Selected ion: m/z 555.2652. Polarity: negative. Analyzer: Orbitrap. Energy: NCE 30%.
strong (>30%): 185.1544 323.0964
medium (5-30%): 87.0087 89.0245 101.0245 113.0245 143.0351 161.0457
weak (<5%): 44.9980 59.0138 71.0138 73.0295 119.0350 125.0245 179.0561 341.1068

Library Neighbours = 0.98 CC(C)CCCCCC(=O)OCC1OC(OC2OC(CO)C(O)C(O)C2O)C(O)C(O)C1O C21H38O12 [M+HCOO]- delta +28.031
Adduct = [M+HCOO]-
Neutral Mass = 510.2676
Formula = C23H42O12
Precursor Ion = C24H43O14-
Fragments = 185.1544 C11H21O2-; 161.0457 C6H9O5-; 143.0351 C6H7O4-; 113.0245 C5H5O3-; 101.0245 C4H5O3-; 89.0245 C3H5O3-; 87.0087 C3H3O3-; 71.0138 C3H3O2-
Diagnostic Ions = 185.1544 = fatty acyl carboxylate 11:0; 113.0245 = hexuronic-acid or hexose ring fragment; 59.0138 = acetate or sugar cross-ring ion
Groups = ester; alcohol; glycoside; long alkyl chain
Smiles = CC(C)CCCCCCCC(=O)OCC1OC(OC2OC(CO)C(O)C(O)C2O)C(O)C(O)C1O
